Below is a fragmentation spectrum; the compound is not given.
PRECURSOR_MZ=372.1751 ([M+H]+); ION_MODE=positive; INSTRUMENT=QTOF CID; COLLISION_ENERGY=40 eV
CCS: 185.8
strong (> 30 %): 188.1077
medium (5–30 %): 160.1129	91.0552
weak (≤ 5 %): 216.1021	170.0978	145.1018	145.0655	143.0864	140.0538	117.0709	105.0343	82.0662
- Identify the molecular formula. C20H25N3O2S
- Resolved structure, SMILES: CCC(NC(=O)C(c1ccccc1)N1CCCCC1=O)c1nc(C)cs1
